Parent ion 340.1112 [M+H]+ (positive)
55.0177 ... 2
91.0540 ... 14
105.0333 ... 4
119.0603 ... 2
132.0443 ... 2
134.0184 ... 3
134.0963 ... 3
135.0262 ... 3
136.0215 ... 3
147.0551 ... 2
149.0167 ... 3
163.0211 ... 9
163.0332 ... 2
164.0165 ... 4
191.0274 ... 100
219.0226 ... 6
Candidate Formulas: C18H17N3O2S (-0.7 ppm), C10H19ClFN7OS (-1.5 ppm), C11H14FN9OS (+3.9 ppm), C15H18FN3O3S (-4.0 ppm), C7H20ClF2N7O2S (-4.9 ppm); 37 CHNOPSFCl formulas within 5 ppm
Formula: C18H17N3O2S
Smiles: Cc1cc(C)cc(NC(=O)CSc2ccc(-c3ccco3)nn2)c1
Instrument: Orbitrap ID-X
Collision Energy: NCE 60
